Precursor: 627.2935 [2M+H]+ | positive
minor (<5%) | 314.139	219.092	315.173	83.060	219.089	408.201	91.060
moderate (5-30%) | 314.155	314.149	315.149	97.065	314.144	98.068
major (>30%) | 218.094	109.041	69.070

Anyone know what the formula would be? C17H19N3O3
Fragment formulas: 218.094 C11H12N3O2+, 109.041 C5H5N2O+, 69.070 C5H9+
Functional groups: ester, amide, benzene ring, pyrazole
Compound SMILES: Cn1cc(C(=O)Nc2ccc(OC(=O)C3CCCC3)cc2)cn1
Instrument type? Bruker timsTOF Pro 2
CE: 60 eV
CCS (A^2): 257.8
